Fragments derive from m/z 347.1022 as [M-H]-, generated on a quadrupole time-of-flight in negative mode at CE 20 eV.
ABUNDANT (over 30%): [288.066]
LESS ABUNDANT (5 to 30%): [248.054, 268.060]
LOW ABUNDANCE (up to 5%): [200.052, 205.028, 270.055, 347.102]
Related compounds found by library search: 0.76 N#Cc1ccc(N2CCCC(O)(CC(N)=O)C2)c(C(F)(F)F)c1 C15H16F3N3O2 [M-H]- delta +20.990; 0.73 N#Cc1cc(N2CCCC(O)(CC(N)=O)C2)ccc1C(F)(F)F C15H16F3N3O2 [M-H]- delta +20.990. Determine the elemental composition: C15H16F4N2O3. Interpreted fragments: 288.066 C13H10F4NO2-, 270.055 C13H8F4NO-. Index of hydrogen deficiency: 7. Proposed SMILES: O=C(c1cc(F)cc(C(F)(F)F)c1)N1CCCC(O)(CC(N)=O)C1.
